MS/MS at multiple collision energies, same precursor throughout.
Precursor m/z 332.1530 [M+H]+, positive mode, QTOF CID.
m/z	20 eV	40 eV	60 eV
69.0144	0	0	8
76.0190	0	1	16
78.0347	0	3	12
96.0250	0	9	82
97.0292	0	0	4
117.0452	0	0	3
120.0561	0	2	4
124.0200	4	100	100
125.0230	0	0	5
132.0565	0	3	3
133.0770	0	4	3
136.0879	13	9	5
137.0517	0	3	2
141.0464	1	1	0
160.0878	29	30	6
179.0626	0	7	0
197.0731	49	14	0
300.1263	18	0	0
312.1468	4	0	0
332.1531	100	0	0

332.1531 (C16H19FN5O2+) rules the low-energy spectrum, and 124.0200 (C6H3FNO+) rules the high-energy one.
Fragments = 300.1263 C15H15FN5O+; 197.0731 C9H10FN2O2+; 124.0200 C6H3FNO+; 96.0250 C5H3FN+
Formula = C16H18FN5O2
Smiles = COC1CC(c2nc(C3CC3)n[nH]2)N(C(=O)c2ccncc2F)C1
